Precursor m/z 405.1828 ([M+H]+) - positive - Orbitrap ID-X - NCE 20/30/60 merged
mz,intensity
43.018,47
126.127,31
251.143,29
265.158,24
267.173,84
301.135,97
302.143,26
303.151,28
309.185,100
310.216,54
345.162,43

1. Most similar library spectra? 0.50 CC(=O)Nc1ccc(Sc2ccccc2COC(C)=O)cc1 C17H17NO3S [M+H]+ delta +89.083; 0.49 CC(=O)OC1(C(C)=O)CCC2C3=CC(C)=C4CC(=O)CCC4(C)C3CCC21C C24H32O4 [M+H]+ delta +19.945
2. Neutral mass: 404.1754
3. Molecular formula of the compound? C23H29ClO4
4. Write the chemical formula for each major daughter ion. 309.185 C21H25O2+, 301.135 C19H22ClO+, 267.173 C19H23O+
5. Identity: chlormadinone acetate
6. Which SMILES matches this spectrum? CC(=O)OC1(C(C)=O)CCC2C3C=C(Cl)C4=CC(=O)CCC4(C)C3CCC21C
